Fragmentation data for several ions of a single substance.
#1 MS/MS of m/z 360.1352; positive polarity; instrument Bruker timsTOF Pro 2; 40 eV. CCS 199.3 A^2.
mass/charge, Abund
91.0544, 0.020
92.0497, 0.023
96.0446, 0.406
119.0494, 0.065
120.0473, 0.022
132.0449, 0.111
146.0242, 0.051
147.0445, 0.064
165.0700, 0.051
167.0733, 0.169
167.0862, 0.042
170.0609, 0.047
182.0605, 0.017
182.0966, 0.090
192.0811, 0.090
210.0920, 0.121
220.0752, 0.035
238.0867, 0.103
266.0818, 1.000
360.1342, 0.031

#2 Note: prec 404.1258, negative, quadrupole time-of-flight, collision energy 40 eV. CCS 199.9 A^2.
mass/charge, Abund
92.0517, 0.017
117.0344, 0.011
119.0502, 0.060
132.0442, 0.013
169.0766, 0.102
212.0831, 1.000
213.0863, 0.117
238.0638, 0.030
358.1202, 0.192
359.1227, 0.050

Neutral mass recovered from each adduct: 359.1279 from 360.1352 as [M+H]+, 359.1276 from 404.1258 as [M+HCOO]-.
Question: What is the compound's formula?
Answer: C21H17N3O3
Question: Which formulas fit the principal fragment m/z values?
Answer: from the [M+HCOO]- precursor, 358.1202 C21H16N3O3-; 238.0638 C13H8N3O2-; 212.0831 C12H10N3O-; 169.0766 C11H9N2-; 119.0502 C8H7O-
Question: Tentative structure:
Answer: C1c2ccccc2OC1C(=O)Nc1cccc(C(=O)Nc2ccncc2)c1
Question: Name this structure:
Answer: N-{3-[(pyridin-4-yl)carbamoyl]phenyl}-2,3-dihydro-1-benzofuran-2-carboxamide
